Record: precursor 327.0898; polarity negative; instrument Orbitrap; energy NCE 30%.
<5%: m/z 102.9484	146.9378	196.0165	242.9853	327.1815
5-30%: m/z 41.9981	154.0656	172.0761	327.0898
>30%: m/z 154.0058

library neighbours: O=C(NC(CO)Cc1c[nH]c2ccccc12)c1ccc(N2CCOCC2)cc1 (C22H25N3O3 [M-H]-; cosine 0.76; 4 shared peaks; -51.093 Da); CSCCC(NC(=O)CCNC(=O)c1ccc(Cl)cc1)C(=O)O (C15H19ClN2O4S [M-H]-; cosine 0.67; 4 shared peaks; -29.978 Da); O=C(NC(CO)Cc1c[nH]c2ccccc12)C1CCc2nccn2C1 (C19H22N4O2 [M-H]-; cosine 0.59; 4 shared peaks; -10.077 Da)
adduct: [M-H]-
candidate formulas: C8H15ClF2N8O2 (-1.2 ppm), C18H17ClN2O2 (-2.4 ppm), C19H12N4O2 (+3.2 ppm), C13H14F2N4O4 (-3.8 ppm); 35 CHNOPSFCl formulas within 5 ppm
formula: C18H17ClN2O2
fragments: 196.0165 C9H7ClNO2-; 172.0761 C11H10NO-; 154.0656 C11H8N-; 154.0058 C7H5ClNO-; 41.9981 CNO-
diagnostic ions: 41.9981 = cyanate
rdbe: 11
smiles: O=C(NC(CO)Cc1c[nH]c2ccccc12)c1ccc(Cl)cc1
